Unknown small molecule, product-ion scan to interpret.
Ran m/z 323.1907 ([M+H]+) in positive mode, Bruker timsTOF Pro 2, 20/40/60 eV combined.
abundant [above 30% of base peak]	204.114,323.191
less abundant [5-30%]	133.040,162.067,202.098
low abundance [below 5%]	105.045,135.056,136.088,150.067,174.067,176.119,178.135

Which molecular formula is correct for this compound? C16H26N4OS
Molecular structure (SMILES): CCC(CSC)NC(=O)Nc1ccc(N2CCCC2)nc1C
So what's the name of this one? 1-[2-methyl-6-(pyrrolidin-1-yl)pyridin-3-yl]-3-[1-(methylsulfanyl)butan-2-yl]urea
